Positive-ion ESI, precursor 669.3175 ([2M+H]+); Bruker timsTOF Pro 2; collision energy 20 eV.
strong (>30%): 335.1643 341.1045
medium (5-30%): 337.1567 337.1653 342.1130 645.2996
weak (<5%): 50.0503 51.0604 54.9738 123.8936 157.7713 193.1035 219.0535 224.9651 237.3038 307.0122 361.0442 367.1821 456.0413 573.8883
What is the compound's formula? C17H23ClN4O
Best-matching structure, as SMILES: CC(C)Cn1ncnc1CN1CCOC(c2cccc(Cl)c2)C1
